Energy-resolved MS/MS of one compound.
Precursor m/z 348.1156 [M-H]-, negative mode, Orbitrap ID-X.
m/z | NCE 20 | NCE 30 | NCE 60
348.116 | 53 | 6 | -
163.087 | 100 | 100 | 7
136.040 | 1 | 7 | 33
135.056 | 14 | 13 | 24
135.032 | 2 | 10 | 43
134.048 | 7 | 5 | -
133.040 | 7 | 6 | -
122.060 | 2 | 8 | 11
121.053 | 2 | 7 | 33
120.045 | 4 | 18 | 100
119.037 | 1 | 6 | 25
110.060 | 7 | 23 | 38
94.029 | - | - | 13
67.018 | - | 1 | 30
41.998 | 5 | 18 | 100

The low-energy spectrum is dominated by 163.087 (C9H11N2O-), the high-energy spectrum by 41.998 (CNO-).
Exercise: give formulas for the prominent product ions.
163.087 C9H11N2O-; 136.040 C7H6NO2-; 135.056 C7H7N2O-; 135.032 C7H5NO2-; 122.060 C7H8NO-; 121.053 C7H7NO-; 120.045 C7H6NO-; 119.037 C7H5NO-
Neutral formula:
C17H17F2N3O3
Structure, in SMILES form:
CC(C(=O)Nc1cccc(OC(F)F)c1)n1nc2c(cc1=O)CCC2
